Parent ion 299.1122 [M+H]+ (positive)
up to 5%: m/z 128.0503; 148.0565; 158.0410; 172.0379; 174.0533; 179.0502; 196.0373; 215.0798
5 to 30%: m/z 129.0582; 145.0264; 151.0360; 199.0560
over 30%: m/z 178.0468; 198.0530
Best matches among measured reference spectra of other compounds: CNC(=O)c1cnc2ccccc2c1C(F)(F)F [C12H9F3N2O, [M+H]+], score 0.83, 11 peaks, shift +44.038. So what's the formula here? C13H13F3N4O. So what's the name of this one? N-({1-[3-(trifluoromethyl)phenyl]-1H-1,2,3-triazol-4-yl}methyl)propanamide. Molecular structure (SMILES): CCC(=O)NCc1cn(-c2cccc(C(F)(F)F)c2)nn1. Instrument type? Bruker timsTOF Pro 2. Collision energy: 40 eV. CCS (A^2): 167.0.
